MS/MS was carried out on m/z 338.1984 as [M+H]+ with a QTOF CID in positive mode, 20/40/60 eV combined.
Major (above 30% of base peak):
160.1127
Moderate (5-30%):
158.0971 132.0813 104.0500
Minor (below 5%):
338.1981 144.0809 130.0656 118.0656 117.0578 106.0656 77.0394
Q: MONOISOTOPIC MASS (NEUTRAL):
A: 337.1903
Q: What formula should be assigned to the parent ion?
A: C19H24N5O+
Q: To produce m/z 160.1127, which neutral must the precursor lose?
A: C8H10N4O
Q: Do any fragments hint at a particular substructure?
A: 77.0394 = phenyl
Q: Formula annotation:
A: C19H23N5O
Q: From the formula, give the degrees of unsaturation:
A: 11
Q: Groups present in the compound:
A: tertiary amine, aniline nitrogen, benzene ring, piperidine, pyrazole, pyrimidine
Q: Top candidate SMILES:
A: CN(Cc1cc(=O)n2nccc2[nH]1)C1CCCN(c2ccccc2)C1
